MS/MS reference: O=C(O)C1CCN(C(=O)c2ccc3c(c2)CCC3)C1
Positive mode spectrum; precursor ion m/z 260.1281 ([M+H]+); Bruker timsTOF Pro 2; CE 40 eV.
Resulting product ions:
#m/z|rel_int|label
145.0657|100|C10H9O+
117.0714|46|C9H9+
115.0556|30|C9H7+
91.0552|9|C7H7+
CCS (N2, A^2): 161.5
